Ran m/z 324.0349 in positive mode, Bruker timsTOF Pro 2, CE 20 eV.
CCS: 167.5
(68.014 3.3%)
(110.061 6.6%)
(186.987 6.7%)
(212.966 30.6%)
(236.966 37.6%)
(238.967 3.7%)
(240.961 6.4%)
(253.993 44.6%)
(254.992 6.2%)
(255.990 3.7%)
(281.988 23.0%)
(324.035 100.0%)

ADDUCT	[M+H]+
FORMULA	C13H14BrN3O2
NEUTRAL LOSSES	C3H6 (propene) to 281.988
SMILES	Cc1cnc(NC(=O)c2cc(C(C)C)no2)c(Br)c1
